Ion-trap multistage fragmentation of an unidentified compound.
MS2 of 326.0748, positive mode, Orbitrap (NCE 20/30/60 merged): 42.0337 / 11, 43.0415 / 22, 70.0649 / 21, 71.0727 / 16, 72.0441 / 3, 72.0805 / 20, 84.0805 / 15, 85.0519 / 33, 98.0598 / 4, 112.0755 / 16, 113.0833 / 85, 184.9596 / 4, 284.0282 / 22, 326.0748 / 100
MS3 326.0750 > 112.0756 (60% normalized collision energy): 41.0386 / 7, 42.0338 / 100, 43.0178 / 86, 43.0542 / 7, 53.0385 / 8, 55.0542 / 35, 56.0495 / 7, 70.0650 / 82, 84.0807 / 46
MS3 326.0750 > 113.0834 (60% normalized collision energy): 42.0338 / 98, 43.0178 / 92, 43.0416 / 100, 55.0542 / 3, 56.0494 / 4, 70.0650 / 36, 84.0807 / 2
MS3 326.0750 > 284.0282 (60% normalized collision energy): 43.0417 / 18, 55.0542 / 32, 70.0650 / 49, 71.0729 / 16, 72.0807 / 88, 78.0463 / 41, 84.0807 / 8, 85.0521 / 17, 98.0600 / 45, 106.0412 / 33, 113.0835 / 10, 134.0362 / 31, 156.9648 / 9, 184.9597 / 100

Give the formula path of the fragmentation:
C15H21BrNO2+ -(C9H11BrO)-> C6H10NO+
C15H21BrNO2+ -(C9H10BrO)-> C6H11NO+
C15H21BrNO2+ -(C3H6)-> C12H15BrNO2+
Which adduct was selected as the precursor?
[M+H]+
Molecular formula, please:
C15H20BrNO2
2D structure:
CC(C)c1ccc(OCC(=O)N2CCCC2)c(Br)c1
